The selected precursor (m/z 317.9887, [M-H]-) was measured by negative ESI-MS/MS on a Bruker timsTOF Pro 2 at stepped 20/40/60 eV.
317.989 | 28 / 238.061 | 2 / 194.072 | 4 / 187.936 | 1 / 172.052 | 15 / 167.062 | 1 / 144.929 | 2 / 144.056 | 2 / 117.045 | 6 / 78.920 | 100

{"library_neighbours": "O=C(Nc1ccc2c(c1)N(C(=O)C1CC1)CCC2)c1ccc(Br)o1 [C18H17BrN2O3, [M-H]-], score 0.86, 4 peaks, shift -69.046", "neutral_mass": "318.9956", "formula": "C13H10BrN3O2", "precursor_ion": "C13H9BrN3O2-", "fragments": "172.052 C9H6N3O-; 117.045 C7H5N2-; 78.920 Br-", "smiles": "O=C(NCc1nc2ccccc2[nH]1)c1ccoc1Br", "name": "N-[(1H-1,3-benzodiazol-2-yl)methyl]-2-bromofuran-3-carboxamide"}
